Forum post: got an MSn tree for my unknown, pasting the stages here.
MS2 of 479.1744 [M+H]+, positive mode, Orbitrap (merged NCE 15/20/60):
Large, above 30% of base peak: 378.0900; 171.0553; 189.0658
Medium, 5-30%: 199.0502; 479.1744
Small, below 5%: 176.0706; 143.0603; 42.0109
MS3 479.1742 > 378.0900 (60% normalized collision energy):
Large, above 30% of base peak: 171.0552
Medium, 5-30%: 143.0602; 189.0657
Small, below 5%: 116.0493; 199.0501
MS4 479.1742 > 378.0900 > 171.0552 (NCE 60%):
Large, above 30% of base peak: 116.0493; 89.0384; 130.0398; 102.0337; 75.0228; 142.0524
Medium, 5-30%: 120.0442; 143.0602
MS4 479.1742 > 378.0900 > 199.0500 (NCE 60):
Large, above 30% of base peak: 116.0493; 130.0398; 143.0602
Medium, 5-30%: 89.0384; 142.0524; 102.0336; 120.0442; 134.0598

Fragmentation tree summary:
C25H27N4O4S+ -(C5H11NO)-> C20H16N3O3S+
{"formula": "C25H26N4O4S", "smiles": "COc1ccc(C)cc1-n1c(SCC(=O)NCC2CCCO2)nc2c([nH]c3ccccc32)c1=O"}
